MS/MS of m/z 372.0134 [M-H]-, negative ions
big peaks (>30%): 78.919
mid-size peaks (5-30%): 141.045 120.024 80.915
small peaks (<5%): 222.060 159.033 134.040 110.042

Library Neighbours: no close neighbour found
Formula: C17H13BrFN3O
Fragments: 141.045 C9H5N2-; 78.919 Br-
Smiles: Cc1c(NC(=O)c2cccc(Br)c2)cnn1-c1ccccc1F
Instrument: Bruker timsTOF Pro 2
Collision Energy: 60 eV
Ccs: 182.7
